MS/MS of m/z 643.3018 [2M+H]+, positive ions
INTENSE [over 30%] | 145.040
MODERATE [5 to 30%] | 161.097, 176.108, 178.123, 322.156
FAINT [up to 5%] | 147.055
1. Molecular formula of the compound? C19H19N3O2
2. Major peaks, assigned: 322.156 C19H20N3O2+, 178.123 C11H16NO+, 176.108 C11H14NO+, 161.097 C11H13O+, 145.040 C8H5N2O+
3. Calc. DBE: 12
4. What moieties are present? amide, methoxy, benzene ring, pyridine, pyrrolidine
5. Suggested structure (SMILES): COc1ccc(C2CCCN2C(=O)c2c[nH]c3ncccc23)cc1
6. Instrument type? Bruker timsTOF Pro 2
7. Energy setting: 60 eV
8. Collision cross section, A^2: 248.1
